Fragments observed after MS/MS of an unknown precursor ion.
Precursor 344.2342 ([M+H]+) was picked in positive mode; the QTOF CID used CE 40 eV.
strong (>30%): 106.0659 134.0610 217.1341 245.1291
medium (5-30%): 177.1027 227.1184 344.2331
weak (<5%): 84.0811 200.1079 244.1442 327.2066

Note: [M+H]+ assumed; M = 344.2342 - 1.0073 = 343.2269 Da.
20 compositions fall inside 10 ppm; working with C20H29N3O2 (+2.8 ppm; RDBE 8).
Reading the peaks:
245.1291 C14H17N2O2+, loss of C6H13N
227.1184 C14H15N2O+, loss of C6H15NO
217.1341 C13H17N2O+, loss of C7H13NO
177.1027 C10H13N2O+, loss of C10H17NO
134.0610 C8H8NO+, loss of C12H22N2O
106.0659 C7H8N+, loss of C13H22N2O2
84.0811 C5H10N+, loss of C15H20N2O2; tetrahydropyridinium (piperidine type)
Observed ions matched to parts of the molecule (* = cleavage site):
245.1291 *C(=O)C1CCCN(Cc2ccc(C(N)=O)cc2)C1
217.1341 *C1CCCN(Cc2ccc(C(N)=O)cc2)C1
134.0610 *Cc1ccc(C(N)=O)cc1
84.0811 *C1CCCN(*)C1
Formula C20H29N3O2 - structure NC(=O)c1ccc(CN2CCCC(C(=O)NC3CCCCC3)C2)cc1.
